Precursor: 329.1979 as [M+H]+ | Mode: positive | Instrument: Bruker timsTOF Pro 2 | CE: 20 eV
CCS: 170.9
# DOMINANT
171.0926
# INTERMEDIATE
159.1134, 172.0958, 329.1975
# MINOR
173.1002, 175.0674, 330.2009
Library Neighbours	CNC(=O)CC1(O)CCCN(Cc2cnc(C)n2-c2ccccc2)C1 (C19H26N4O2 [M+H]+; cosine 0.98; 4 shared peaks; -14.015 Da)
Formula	C18H24N4O2
Fragments	171.0926 C11H11N2+, 159.1134 C7H15N2O2+
Smiles	Cc1ncc(CN2CCCC(O)(CC(N)=O)C2)n1-c1ccccc1
